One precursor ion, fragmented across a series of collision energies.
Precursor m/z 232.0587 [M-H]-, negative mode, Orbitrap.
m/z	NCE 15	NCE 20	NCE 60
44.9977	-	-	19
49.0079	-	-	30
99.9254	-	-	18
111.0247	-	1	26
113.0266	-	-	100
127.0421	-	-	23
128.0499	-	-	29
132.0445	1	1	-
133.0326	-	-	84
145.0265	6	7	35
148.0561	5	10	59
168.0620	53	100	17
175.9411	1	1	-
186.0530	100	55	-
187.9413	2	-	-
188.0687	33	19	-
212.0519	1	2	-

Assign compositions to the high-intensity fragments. 188.0687 C9H9F3N-, 186.0530 C9H7F3N-, 168.0620 C9H8F2N-, 148.0561 C9H7FN-, 145.0265 C7H4F3-, 128.0499 C9H6N-, 127.0421 C9H5N-, 44.9977 CHO2-. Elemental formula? C10H10F3NO2. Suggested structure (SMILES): CNC(C(=O)O)c1ccc(C(F)(F)F)cc1.
